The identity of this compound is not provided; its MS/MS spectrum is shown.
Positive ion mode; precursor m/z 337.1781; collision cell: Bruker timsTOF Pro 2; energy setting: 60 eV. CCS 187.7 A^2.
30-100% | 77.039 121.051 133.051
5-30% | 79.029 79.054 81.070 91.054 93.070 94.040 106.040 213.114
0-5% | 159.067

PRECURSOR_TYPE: [M+H]+. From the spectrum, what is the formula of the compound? C18H20N6O. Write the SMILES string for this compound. N#Cc1cncnc1N1CC2CCCC2(c2nc(CC3CC3)no2)C1.
